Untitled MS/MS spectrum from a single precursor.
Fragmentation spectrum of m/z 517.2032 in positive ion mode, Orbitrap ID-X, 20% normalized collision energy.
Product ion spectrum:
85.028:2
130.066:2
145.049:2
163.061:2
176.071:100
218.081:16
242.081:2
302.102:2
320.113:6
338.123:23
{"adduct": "[M+NH4]+", "fragments": "338.123 C16H20NO7+; 218.081 C12H12NO3+; 176.071 C10H10NO2+", "formula": "C22H29NO12", "rdbe": "9", "class": "Nucleosides, nucleotides, and analogues > Nucleoside and nucleotide analogues > 1-pyranosylindoles", "smiles": "O=C(O)Cc1cn(C2OC(CO)C(O)C(O)C2OC2OC(CO)C(O)C(O)C2O)c2ccccc12"}
